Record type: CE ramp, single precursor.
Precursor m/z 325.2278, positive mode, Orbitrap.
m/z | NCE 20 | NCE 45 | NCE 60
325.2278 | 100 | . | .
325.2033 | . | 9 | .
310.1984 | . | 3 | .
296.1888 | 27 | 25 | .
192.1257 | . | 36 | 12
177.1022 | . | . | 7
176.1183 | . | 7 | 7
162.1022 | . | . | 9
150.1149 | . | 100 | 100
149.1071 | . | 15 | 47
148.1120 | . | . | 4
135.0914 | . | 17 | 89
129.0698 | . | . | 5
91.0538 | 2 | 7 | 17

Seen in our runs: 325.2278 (C21H29N2O+) tops the low-energy scan, 150.1149 (C9H14N2+) tops the high-energy scan.
Adduct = [M+H]+
Fragments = 296.1888 C19H24N2O+, 192.1257 C11H16N2O+, 150.1149 C9H14N2+, 149.1071 C9H13N2+, 91.0538 C7H7+
Formula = C21H28N2O
Smiles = CCN(CC)c1ccc(NC(=O)CCCc2ccccc2)c(C)c1
Name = N-[4-(diethylamino)-2-methylphenyl]-4-phenylbutanamide
